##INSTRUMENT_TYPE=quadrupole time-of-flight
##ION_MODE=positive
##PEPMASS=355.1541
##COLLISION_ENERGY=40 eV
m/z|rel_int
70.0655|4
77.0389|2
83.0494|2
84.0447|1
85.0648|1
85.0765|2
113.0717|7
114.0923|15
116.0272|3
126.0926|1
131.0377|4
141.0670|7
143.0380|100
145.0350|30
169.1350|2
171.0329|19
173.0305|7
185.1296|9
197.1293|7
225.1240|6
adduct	[M+H]+
precursor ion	C16H24ClN4O3+
fragments	185.1296 C9H17N2O2+; 171.0329 C7H8ClN2O+; 143.0380 C6H8ClN2+; 114.0923 C6H12NO+; 113.0717 C5H9N2O+
diagnostic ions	70.0655 = pyrrolinium (proline/pyrrolidine immonium)
formula	C16H23ClN4O3
smiles	Cc1nn(CC(=O)NC2CCN(C3CCOCC3)C2=O)c(C)c1Cl
